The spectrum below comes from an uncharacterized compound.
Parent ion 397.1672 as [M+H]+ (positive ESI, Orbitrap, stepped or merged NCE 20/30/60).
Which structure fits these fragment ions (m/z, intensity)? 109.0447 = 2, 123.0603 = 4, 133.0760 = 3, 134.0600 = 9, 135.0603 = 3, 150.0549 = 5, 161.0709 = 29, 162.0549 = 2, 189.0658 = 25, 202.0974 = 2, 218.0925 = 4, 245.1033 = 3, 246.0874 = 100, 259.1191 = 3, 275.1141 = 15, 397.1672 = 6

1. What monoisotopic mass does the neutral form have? 396.1598
2. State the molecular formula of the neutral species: C21H21FN4O3
3. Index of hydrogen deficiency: 13
4. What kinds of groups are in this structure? amide; benzene ring; pyridine; pyrimidine; aryl fluoride
5. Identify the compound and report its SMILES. C1CN(C(=O)c2cnc3c(c2CC)c(=O)n(C)c(=O)n3C)C1c1cccc(F)c1
